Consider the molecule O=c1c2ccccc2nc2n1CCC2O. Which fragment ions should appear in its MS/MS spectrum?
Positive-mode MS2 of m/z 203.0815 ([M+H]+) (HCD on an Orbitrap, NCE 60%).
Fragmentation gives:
x = [185.0715,184.0637,167.0608,158.0604,157.0763,156.0685,155.0607,140.0498,130.0654,115.0545,105.0449,103.0544,95.0493,82.0288,77.0387,54.0339];
int = [100,26,14,27,19,11,10,21,69,9,9,8,14,78,7,23];
label = ["C11H9N2O+","C11H8N2O+","C11H7N2+","C10H8NO+","C10H9N2+","C10H8N2+","C10H7N2+","","","","","","","","C6H5+",""]
